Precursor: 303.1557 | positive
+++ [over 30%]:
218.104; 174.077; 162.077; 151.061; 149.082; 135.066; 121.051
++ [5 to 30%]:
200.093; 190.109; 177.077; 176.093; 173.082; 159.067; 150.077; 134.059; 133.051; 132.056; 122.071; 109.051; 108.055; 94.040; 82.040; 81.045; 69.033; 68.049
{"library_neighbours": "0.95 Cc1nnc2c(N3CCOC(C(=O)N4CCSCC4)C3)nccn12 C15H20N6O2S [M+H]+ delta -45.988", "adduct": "[M+H]+", "formula": "C14H18N6O2", "smiles": "n12ccnc(N3CCOC(C(=O)NC4CC4)C3)c1nnc2C", "instrument": "Orbitrap ID-X", "collision_energy": "60% (normalized)"}
